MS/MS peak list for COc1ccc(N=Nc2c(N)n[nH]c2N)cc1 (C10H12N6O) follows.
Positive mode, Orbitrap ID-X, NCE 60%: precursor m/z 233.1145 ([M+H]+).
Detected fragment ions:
95.0489 Th, 999
108.0442 Th, 454
92.0255 Th, 417
122.0600 Th, 303
125.0596 Th, 217
105.0446 Th, 167
77.0384 Th, 152
119.0490 Th, 151
99.0664 Th, 151
135.0552 Th, 126
123.0678 Th, 117
147.0553 Th, 102
